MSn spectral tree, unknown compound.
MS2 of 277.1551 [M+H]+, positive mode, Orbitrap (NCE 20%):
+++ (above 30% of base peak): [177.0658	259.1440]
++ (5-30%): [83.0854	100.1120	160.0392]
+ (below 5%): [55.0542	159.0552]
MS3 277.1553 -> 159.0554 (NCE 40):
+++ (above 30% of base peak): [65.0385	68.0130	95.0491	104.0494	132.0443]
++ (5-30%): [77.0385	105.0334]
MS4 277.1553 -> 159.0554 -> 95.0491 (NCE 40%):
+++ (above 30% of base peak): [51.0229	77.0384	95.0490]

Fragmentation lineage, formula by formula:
C15H21N2O3+ -(C6H14O2)-> C9H7N2O+
- Which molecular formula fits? C15H20N2O3
- Structure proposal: CC(C)(O)C(C)(C)NC(=O)Cc1noc2ccccc12
